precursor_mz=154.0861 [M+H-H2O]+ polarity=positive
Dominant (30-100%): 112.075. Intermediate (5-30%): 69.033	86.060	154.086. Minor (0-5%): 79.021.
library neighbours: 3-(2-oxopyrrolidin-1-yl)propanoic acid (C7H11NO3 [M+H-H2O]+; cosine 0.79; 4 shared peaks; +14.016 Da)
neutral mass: 171.0895
formula: C8H13NO3
fragments: 112.075 C6H10NO+, 86.060 C4H8NO+, 69.033 C4H5O+
rdbe: 3
smiles: CC(CC(=O)O)N1CCCC1=O
name: 3-(2-oxopyrrolidin-1-yl)butanoic acid
instrument: Orbitrap ID-X
collision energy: NCE 20
